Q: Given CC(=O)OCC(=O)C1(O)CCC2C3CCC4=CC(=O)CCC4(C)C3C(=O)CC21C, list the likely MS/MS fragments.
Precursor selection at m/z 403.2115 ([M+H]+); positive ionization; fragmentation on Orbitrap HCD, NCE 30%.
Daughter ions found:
strong (>30%): 163.112 [C11H15O+]
medium (5-30%): 43.018 [C2H3O+] 121.065 [C8H9O+] 343.192 [C21H27O4+]
